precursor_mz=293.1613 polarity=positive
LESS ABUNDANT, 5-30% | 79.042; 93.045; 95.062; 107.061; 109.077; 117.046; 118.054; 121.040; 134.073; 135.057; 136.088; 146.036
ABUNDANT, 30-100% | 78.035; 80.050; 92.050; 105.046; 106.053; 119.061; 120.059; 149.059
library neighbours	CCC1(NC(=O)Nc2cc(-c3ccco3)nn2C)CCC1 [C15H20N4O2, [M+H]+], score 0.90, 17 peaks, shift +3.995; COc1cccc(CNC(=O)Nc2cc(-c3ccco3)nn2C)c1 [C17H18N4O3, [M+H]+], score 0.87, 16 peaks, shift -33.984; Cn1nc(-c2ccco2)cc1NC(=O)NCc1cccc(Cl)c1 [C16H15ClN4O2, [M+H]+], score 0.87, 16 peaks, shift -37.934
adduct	[M+H]+
neutral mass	292.1535
formula	C14H20N4O3
groups	methoxy, urea, furan, pyrazole
smiles	CCC(COC)NC(=O)Nc1cc(-c2ccco2)nn1C
instrument	Bruker timsTOF Pro 2
collision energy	60 eV
ccs	170.1
